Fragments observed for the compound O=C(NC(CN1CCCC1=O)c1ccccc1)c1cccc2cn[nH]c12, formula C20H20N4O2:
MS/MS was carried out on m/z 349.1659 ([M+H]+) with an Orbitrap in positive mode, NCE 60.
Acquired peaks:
intense	69.0335 [C4H5O+]; 163.0502; 188.1071 [C12H14NO+]; 120.0808 [C8H10N+]; 145.0396 [C8H5N2O+]; 117.0447 [C7H5N2+]
moderate	170.0966 [C12H12N+]; 91.0542 [C7H7+]; 105.0699 [C8H9+]; 160.1121 [C11H14N+]; 131.0855 [C10H11+]; 103.0542 [C8H7+]; 86.0600 [C4H8NO+]; 132.0808 [C9H10N+]; 90.0339 [C6H4N+]; 144.0809 [C10H10N+]; 41.0387 [C3H5+]; 187.1231 [C12H15N2+]; 143.0856 [C11H11+]; 159.0804 [C11H11O+]
